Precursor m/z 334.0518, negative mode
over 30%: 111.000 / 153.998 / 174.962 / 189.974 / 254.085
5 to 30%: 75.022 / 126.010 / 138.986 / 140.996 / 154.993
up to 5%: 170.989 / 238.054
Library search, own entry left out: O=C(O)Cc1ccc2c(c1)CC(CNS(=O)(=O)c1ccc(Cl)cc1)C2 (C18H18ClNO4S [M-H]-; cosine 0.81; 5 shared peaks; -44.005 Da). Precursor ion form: [M-H]-. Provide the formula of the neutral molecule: C13H18ClNO5S. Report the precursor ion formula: C13H17ClNO5S-. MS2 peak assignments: 254.085 C12H16NO3S-, 189.974 C6H5ClNO2S-, 111.000 C6H4Cl-. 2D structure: CC(C)C(C)(O)CNS(=O)(=O)c1ccc(C(=O)O)c(Cl)c1. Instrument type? Bruker timsTOF Pro 2. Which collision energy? 40 eV. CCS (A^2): 177.1.
